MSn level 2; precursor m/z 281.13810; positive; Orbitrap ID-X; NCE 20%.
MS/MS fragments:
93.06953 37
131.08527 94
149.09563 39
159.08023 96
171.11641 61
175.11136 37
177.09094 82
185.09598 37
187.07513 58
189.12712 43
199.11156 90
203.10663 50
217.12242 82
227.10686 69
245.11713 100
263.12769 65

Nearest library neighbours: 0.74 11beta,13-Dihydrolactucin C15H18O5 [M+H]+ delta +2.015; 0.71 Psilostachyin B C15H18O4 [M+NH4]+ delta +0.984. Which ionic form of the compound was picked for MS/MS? [M+H]+. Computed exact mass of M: 280.1311. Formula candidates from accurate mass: C9H13FN10 (-0.2 ppm), C15H20O5 (-0.9 ppm), C11H16F4N4 (-1.0 ppm), C16H21FOS (+4.0 ppm); 11 CHNOPSFCl formulas within 5 ppm. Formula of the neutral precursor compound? C15H20O5. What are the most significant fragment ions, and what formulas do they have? 245.11713 C15H17O3+, 159.08023 C11H11O+, 131.08527 C10H11+. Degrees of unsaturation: 6. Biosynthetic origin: Terpenoids; Sesquiterpenoids; Arteminisin. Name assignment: Artemisitene. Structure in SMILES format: C1(=C)C(=O)OC2OC3(C)CCC4C(C)CCC1C24OO3. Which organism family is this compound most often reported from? Asteraceae.
